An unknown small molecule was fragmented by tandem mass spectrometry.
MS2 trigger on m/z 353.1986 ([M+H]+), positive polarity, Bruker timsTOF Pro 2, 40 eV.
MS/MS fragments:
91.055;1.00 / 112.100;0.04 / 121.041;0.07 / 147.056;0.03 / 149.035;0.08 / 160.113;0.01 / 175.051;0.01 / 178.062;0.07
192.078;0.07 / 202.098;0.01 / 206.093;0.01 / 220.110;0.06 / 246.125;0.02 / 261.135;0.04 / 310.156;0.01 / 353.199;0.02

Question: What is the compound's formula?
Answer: C20H24N4O2
Question: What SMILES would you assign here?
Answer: CC1CN(Cc2ccccc2)CCN(C(=O)c2cccc(C(N)=O)n2)C1
Question: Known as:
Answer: 6-(4-benzyl-6-methyl-1,4-diazepane-1-carbonyl)pyridine-2-carboxamide
